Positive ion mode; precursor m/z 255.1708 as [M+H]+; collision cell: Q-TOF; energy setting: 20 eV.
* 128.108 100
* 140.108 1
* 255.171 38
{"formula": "C13H22N2O3", "fragments": "128.108 C7H14NO+", "name": "2-methyl-2-(morpholin-4-yl)-N-[(1R,5S,6R)-3-oxabicyclo[3.1.0]hexan-6-yl]propanamide", "smiles": "CC(C)(C(=O)NC1C2COCC21)N1CCOCC1"}
